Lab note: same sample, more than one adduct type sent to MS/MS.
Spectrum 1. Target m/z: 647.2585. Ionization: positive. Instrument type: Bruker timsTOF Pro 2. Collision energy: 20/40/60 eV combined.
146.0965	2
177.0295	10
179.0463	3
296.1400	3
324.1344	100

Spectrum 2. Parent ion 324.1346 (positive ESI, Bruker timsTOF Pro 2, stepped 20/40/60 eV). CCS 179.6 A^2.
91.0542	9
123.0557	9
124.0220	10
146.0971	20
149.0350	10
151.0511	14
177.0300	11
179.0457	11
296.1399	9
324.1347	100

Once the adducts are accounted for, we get 323.1256 from 647.2585 as [2M+H]+, 323.1273 from 324.1346 as [M+H]+.
formula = C18H17N3O3
fragments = from the [2M+H]+ precursor, 324.1344 C18H18N3O3+; 296.1400 C17H18N3O2+; 179.0463 C8H7N2O3+; 177.0295 C8H5N2O3+
smiles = O=C1COc2ncc(C(=O)N3CCC(c4ccccc4)C3)cc2N1
